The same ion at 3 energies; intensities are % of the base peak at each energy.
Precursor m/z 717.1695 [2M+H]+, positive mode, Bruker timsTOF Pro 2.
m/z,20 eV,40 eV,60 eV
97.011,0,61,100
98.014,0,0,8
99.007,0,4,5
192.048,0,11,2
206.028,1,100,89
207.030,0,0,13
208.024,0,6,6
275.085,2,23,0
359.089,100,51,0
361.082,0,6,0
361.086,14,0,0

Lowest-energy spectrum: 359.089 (C18H19N2O2S2+) on top. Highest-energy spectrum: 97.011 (C5H5S+) on top.
FRAGMENTS	359.089 C18H19N2O2S2+, 275.085 C14H15N2O2S+, 206.028 C10H8NO2S+, 192.048 C10H10NOS+, 97.011 C5H5S+
FORMULA	C18H18N2O2S2
SMILES	C(C=C)N(Cc1cccs1)C(=O)c1ccc2c(c1)NC(=O)CCS2
